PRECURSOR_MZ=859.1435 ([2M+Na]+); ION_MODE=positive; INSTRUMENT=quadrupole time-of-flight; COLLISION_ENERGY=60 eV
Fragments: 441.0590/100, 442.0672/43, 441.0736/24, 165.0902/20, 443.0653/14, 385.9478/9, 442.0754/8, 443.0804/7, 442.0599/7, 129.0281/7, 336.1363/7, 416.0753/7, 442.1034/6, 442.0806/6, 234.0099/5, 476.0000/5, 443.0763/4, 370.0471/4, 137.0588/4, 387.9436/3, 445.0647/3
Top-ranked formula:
C18H18N4O4S2
Rings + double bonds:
12
Annotated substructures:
amide; sulfonamide; benzene ring; morpholine; thiophene; pyrazole
Q: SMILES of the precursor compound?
O=C(Nc1cccc(-c2ccn[nH]2)c1)c1sccc1S(=O)(=O)N1CCOCC1
